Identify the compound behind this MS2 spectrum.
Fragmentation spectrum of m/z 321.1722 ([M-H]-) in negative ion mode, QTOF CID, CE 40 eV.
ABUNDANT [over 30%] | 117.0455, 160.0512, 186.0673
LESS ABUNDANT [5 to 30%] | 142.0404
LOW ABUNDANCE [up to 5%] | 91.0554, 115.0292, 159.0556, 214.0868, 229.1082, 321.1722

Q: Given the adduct [M-H]-, what is the neutral mass? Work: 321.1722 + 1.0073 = 322.1795 Da.
24 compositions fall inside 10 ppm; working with C19H22N4O (+0.4 ppm; RDBE 11).
Fragments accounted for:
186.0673 C10H8N3O-, loss of C9H13N
160.0512 C8H6N3O-, loss of C11H15N
159.0556 C9H7N2O-, loss of C10H14N2
142.0404 C8H4N3-, loss of C11H17NO
117.0455 C7H5N2-, loss of C12H16N2O
Identified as c1(C(=O)NC(Cc2ccccc2)CN(C)C)cccc2cn[nH]c12 (molecular formula C19H22N4O).
